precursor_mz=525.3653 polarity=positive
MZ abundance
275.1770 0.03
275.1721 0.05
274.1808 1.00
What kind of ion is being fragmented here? [2M+Na]+
Give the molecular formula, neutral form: C15H25NO2
Instrument: Bruker timsTOF Pro 2
Collision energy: 20 eV
Collision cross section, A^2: 249.3
